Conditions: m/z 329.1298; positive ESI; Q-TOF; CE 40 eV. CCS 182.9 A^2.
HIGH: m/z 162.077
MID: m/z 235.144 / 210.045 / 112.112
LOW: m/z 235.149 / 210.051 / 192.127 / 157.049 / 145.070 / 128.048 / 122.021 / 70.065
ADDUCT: [M+Na]+
PRECURSOR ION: C16H22N2NaO2S+
FORMULA: C16H22N2O2S
GROUPS: benzene ring
SMILES: CCC(c1ccccc1)S(=O)Cc1nnc(C(C)(C)C)o1
